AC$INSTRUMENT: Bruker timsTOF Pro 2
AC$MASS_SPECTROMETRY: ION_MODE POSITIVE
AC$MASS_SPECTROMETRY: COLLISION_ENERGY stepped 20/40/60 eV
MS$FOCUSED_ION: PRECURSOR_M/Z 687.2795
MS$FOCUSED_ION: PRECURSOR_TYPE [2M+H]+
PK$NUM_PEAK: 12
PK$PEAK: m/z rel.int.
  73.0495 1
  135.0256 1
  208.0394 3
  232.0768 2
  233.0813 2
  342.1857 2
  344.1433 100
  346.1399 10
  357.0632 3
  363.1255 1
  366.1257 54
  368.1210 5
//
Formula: C18H21N3O2S
Groups: amide, thioether, benzene ring, pyrrolidine
Name: 3-[1-(2,3-dihydro-1-benzothiophene-2-carbonyl)pyrrolidin-2-yl]-5-(propan-2-yl)-1,2,4-oxadiazole
Smiles: S1c2ccccc2CC1C(=O)N1CCCC1c1noc(C(C)C)n1
